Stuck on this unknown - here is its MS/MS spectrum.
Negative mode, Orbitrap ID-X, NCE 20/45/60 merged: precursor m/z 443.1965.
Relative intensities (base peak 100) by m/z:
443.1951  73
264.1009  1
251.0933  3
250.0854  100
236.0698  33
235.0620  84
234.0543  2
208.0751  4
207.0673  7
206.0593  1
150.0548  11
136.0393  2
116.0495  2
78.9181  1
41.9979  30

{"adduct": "[M-H]-", "formula": "C27H28N2O4", "smiles": "CCOc1ccc(C(CNC(=O)c2ccccc2OC)c2c[nH]c3ccccc23)cc1OC"}
